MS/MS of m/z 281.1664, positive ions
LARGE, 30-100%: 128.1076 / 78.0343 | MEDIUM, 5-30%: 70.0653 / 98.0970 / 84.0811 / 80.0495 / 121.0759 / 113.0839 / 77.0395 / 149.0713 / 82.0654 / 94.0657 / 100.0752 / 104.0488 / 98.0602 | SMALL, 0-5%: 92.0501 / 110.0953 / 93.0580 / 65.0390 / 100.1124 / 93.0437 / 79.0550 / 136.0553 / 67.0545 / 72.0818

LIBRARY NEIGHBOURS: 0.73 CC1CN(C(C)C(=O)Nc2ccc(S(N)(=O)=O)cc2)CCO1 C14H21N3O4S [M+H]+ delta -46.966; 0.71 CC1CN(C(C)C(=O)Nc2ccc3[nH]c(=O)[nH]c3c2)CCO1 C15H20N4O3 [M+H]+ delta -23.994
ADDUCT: [M+H]+
FORMULA: C15H21FN2O2
PRECURSOR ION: C15H22FN2O2+
SMILES: Cc1ccc(NC(=O)C(C)N2CCOC(C)C2)cc1F
INSTRUMENT: Bruker timsTOF Pro 2
COLLISION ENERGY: 60 eV
CCS: 169.3
